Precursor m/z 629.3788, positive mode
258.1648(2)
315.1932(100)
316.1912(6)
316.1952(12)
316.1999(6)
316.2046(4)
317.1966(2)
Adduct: [2M+H]+
Formula: C16H22N6O
Precursor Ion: C32H45N12O2+
Fragments: 315.1932 C16H23N6O+
Instrument: Bruker timsTOF Pro 2
Collision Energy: 20 eV
Ccs: 252.8
